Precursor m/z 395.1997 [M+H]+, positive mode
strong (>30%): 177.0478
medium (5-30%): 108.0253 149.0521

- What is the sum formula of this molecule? C21H23FN6O
- SMILES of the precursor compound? CCC1CN(c2ccccc2)CCN1C(=O)c1ccc(-n2nnnc2C)cc1F
- MS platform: Bruker timsTOF Pro 2
- CE: 20/40/60 eV combined
- Collision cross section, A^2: 204.5
